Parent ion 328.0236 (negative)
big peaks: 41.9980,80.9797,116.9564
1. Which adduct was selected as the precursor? [M-H]-
2. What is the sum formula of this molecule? C14H16ClNO2S2
3. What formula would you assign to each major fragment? 41.9980 CNO-
4. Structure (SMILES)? O=C(NCCC(CCO)c1cccs1)c1ccc(Cl)s1
5. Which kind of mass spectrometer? Orbitrap ID-X
6. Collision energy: NCE 60
